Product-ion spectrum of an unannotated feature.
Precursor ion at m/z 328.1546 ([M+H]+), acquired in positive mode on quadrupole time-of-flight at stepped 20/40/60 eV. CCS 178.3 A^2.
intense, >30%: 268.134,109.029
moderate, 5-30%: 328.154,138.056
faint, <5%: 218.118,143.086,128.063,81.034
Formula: C19H21NO4
Smiles: Cc1ccoc1C(=O)N1CCC(C(=O)OC)(c2ccccc2)CC1
